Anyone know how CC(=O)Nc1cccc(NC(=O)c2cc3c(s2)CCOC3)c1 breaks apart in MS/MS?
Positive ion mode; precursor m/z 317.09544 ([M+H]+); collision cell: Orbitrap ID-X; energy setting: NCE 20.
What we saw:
- + (≤ 5 %): 95.04899 135.05513 211.08646 225.04724 253.09700
- ++ (5–30 %): 111.02612 113.04173 123.02606 141.03668 167.01604 275.08490 287.08493 299.08481 317.09537
- +++ (> 30 %): 177.06570 245.07413
